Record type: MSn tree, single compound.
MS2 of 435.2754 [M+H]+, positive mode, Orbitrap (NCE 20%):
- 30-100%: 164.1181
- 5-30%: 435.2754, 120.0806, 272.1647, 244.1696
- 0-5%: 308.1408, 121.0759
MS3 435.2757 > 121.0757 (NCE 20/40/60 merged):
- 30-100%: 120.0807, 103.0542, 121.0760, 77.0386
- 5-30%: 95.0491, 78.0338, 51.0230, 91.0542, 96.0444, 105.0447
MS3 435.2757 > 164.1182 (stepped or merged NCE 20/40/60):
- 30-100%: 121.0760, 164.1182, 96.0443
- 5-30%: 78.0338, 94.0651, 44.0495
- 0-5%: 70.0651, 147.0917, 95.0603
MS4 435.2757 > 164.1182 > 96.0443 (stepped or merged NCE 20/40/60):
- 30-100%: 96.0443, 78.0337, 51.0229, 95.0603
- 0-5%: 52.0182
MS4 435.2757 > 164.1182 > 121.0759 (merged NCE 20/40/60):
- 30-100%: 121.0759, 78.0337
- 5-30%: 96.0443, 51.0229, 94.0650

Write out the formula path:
C26H35N4O2+ -(C19H26N2O2)-> C7H9N2+
C26H35N4O2+ -(C17H21NO2)-> C9H14N3+ -(C2H5N)-> C7H9N2+
- What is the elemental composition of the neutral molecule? C26H34N4O2
- Can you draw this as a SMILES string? O=C(CC1CCCCC1)NC(Cc1ccccc1)C(=O)N1CCN(c2ccccn2)CC1
- What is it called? 2-CYCLOHEXYL-N-{1-OXO-3-PHENYL-1-[4-(PYRIDIN-2-YL)PIPERAZIN-1-YL]PROPAN-2-YL}ACETAMIDE
